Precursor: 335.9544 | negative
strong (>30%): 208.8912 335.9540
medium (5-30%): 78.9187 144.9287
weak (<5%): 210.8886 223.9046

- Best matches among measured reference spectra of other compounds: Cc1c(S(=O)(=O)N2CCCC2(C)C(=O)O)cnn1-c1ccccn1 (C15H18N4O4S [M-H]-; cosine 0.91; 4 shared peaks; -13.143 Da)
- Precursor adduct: [M-H]-
- Deduce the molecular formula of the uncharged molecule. C10H12BrNO5S
- Predicted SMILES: CC1(C(=O)O)CCCN1S(=O)(=O)c1ccc(Br)o1
- Which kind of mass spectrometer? Bruker timsTOF Pro 2
- CE: 20 eV
- CCS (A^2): 225.7
